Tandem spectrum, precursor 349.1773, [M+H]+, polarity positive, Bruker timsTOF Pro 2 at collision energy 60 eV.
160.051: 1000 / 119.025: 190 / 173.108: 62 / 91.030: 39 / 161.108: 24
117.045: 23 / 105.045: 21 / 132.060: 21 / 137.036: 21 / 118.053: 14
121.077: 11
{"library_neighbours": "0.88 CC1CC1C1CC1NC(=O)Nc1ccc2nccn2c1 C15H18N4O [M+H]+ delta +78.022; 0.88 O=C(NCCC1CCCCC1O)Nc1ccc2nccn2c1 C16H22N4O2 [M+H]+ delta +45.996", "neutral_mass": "348.1699", "candidate_formulas": "C19H20N6O (+0.5 ppm), C15H25FN2O6 (+1.0 ppm), C9H26FN6O5P (+4.0 ppm); 54 CHNOPSFCl formulas within 10 ppm", "formula": "C19H20N6O", "smiles": "O=C(Nc1ccc2nccn2c1)N1Cc2cccnc2N2CCCC2C1"}
